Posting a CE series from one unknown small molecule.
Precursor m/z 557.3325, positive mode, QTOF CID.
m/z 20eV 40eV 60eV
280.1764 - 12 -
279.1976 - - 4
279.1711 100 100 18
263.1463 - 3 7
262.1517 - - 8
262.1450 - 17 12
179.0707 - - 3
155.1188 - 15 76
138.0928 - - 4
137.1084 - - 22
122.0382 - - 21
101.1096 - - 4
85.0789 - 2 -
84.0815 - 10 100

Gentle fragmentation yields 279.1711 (C15H23N2O3+) as the main ion, while stronger fragmentation makes 84.0815 (C5H10N+) the main ion.
ADDUCT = [2M+H]+
FORMULA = C15H22N2O3
NAME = 1-(3-aminopiperidin-1-yl)-3-(2-methoxyphenoxy)propan-1-one
SMILES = COc1ccccc1OCCC(=O)N1CCCC(N)C1
